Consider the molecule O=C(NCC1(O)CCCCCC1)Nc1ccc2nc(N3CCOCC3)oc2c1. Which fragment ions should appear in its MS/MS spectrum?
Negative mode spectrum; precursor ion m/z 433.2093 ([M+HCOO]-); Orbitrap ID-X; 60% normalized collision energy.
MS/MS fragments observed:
173.059(100); 44.998(87); 41.998(77); 218.093(27); 174.067(5); 168.102(3); 160.051(3); 147.043(2)
